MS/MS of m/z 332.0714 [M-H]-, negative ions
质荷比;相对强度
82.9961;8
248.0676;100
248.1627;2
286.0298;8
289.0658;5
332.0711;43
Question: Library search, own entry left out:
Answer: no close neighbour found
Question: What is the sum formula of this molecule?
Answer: C15H15N3O4S
Question: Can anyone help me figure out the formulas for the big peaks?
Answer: 289.0658 C14H13N2O3S-; 286.0298 C13H8N3O3S-; 248.0676 C11H10N3O4-; 82.9961 C4H3S-
Question: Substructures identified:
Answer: ester; thiophene; pyrimidine
Question: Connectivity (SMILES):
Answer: CCOC(=O)C1=C(C)Nc2[nH]c(=O)[nH]c(=O)c2C1c1cccs1
Question: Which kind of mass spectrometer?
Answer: Bruker timsTOF Pro 2
Question: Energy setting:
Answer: 20 eV
Question: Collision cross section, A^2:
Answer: 171.4
